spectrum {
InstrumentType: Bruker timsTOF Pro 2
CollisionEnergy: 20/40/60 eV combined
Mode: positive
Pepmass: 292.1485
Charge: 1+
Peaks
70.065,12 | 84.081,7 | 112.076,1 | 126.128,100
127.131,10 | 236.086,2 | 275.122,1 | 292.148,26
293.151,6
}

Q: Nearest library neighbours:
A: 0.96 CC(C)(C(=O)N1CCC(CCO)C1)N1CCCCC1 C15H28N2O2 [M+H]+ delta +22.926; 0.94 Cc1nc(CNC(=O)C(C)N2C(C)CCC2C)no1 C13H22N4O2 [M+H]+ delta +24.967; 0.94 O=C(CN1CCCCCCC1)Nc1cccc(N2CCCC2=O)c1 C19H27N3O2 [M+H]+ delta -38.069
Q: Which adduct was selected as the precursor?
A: [M+H]+
Q: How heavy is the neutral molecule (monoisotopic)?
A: 291.1405
Q: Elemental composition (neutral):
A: C15H21N3OS
Q: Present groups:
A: amide; tertiary amine; nitrile; thiophene
Q: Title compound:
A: N-(3-cyanothiophen-2-yl)-3-[cyclopropyl(2-methylpropyl)amino]propanamide
Q: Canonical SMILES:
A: CC(C)CN(CCC(=O)Nc1sccc1C#N)C1CC1
